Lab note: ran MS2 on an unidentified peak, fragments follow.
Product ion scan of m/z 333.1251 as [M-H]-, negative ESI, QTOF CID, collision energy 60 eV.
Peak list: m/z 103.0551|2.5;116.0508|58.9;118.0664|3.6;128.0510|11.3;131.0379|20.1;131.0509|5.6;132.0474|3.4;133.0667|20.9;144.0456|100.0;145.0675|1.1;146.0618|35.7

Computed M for [M-H]-: 333.1251 + 1.0073 = 334.1324
Even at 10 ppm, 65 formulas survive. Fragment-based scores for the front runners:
C13H18N8OS -0.2 ppm, 100%
C17H19FN2O4 -1.5 ppm, 100%
C20H18N2O3 +1.9 ppm, 100%
Coverage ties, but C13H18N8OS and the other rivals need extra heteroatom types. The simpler C20H18N2O3 is right (+1.9 ppm; RDBE 13).
What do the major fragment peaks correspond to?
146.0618 C9H8NO-, loss of C11H9NO2
144.0456 C9H6NO-, loss of C11H11NO2
133.0667 C9H9O-, loss of C11H8N2O2
131.0379 C8H5NO-, loss of C12H12NO2
116.0508 C8H6N-, loss of C12H11NO3
Our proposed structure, c12ccccc1NC(=O)CC2C(=O)NCc1oc2ccccc2c1C, matches the formula C20H18N2O3.
A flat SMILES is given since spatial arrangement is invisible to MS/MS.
